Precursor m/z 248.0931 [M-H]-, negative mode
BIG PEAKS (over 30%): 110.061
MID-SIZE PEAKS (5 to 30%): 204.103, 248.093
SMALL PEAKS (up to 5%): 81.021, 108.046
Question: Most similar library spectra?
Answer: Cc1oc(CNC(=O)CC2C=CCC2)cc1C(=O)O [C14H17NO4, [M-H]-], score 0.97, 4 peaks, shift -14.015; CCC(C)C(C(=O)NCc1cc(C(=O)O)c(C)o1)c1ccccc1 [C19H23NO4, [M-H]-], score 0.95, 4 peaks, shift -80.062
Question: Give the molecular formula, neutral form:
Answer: C13H15NO4
Question: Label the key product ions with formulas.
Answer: 204.103 C12H14NO2-, 110.061 C6H8NO-
Question: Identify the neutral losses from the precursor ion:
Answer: CO2 (carbon dioxide) to 204.103
Question: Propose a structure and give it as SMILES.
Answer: Cc1oc(CNC(=O)C2CC=CC2)cc1C(=O)O
Question: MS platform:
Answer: Bruker timsTOF Pro 2
Question: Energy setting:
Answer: 20 eV
Question: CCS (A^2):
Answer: 169.4
